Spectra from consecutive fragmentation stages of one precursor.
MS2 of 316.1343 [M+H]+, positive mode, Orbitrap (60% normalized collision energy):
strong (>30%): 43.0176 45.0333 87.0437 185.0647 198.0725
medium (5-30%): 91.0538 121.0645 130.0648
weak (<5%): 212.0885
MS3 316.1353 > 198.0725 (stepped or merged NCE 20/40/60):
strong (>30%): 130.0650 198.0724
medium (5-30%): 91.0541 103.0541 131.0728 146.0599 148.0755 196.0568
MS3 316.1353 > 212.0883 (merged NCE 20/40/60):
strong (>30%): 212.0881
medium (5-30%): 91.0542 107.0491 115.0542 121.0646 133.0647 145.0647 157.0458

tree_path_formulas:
C15H20F2NO4+ -(C5H10O3)-> C10H10F2NO+
C15H20F2NO4+ -(C4H8O3)-> C11H12F2NO+
What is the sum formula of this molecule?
C15H19F2NO4
Structure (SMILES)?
O=C(O)CCCN1CCOC(c2ccc(OC(F)F)cc2)C1
